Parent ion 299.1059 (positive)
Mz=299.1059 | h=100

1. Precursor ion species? [M+H]+
2. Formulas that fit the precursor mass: C16H15ClN4 (+0.3 ppm), C12H20ClFO5 (+1.0 ppm), C16H14F4O (+1.8 ppm), C10H16F2N2O6 (+3.3 ppm); 19 CHNOPSFCl formulas within 5 ppm
3. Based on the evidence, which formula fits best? C16H15ClN4
4. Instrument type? Orbitrap ID-X
5. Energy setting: NCE 15%
